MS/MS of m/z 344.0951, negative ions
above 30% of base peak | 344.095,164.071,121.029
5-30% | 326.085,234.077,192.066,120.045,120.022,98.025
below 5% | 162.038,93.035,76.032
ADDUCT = [M-H]-
NEUTRAL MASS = 345.1035
CANDIDATE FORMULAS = C19H12FN5O (-0.6 ppm), C18H19NO4S (-3.2 ppm), C14H15N7O2S (+4.6 ppm); 38 CHNOPSFCl formulas within 5 ppm
FORMULA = C18H19NO4S
PRECURSOR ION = C18H18NO4S-
FRAGMENTS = 326.085 C18H16NO3S-, 234.077 C12H12NO4-, 192.066 C10H10NO3-, 164.071 C9H10NO2-, 121.029 C7H5O2-, 120.045 C7H6NO-, 120.022 C7H4O2-, 98.025 C4H4NO2-
SMILES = COC(=O)c1ccc(C(=O)NCC2(O)CCCc3sccc32)cc1
INSTRUMENT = Orbitrap ID-X, MSn scans merged into one pseudo-MS2
COLLISION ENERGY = merged NCE 20/30/40/60
